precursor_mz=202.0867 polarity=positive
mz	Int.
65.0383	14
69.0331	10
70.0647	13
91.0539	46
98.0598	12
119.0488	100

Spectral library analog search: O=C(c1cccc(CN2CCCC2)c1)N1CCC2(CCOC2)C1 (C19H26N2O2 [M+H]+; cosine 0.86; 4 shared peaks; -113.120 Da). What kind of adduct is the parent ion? [M+H-H2O]+. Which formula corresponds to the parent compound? C12H13NO3. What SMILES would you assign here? O=C(O)c1cccc(CN2CCCC2=O)c1. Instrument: Orbitrap ID-X. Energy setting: NCE 20/30/60 merged.
